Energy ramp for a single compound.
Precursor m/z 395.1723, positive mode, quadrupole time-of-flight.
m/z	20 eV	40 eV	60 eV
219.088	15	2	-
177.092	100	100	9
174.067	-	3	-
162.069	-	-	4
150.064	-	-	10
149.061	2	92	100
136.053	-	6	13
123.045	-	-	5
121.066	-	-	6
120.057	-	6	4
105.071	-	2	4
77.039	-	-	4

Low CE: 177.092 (C11H13O2+) most intense. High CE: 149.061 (C9H9O2+) most intense.
ADDUCT: [M+H]+
FRAGMENTS: 219.088 C10H11N4O2+; 177.092 C11H13O2+; 149.061 C9H9O2+
FORMULA: C21H22N4O4
SMILES: CCC(NC(=O)CCc1nc(-c2ccccn2)no1)c1ccc2c(c1)OCCO2
NAME: N-[1-(2,3-dihydro-1,4-benzodioxin-6-yl)propyl]-3-[3-(pyridin-2-yl)-1,2,4-oxadiazol-5-yl]propanamide
